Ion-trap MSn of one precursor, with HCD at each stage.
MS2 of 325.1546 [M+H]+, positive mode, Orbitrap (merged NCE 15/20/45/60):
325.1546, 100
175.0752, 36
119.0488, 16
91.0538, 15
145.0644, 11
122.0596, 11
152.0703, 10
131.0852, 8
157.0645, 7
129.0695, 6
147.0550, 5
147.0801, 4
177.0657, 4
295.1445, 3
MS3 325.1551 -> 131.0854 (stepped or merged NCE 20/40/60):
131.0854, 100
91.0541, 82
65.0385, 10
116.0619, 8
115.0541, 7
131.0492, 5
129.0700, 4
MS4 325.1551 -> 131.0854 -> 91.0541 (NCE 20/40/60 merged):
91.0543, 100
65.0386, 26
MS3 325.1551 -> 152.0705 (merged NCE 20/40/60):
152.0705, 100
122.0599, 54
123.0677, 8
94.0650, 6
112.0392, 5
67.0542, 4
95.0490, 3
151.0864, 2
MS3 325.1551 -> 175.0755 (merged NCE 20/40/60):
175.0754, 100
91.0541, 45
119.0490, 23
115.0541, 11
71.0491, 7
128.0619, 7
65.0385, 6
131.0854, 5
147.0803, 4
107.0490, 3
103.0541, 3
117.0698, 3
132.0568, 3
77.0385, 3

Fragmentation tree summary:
C19H21N2O3+ -(C9H10N2O3)-> C10H11+ -(C3H4)-> C7H7+
C19H21N2O3+ -(C8H10N2O)-> C11H11O2+
Best-fit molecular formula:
C19H20N2O3
Proposed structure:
O=C(Nc1cnc2c(c1)COCC2)c1cccc(C2CCOC2)c1
